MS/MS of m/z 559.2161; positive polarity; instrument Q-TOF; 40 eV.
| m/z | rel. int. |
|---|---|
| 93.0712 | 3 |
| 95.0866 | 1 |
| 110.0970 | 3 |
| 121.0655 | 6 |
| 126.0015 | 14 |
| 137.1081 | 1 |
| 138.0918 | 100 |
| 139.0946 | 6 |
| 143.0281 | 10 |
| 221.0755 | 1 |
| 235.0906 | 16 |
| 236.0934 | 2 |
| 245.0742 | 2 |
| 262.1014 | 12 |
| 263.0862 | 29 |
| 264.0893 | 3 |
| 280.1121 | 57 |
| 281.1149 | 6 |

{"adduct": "[2M+H]+", "formula": "C13H17N3O2S", "fragments": "262.1014 C13H16N3OS+, 235.0906 C12H15N2OS+, 143.0281 C5H7N2OS+, 138.0918 C8H12NO+, 126.0015 C5H4NOS+", "smiles": "c1(C(=O)NC2CCC(=O)NC2C2CC2)cc(C)sn1"}
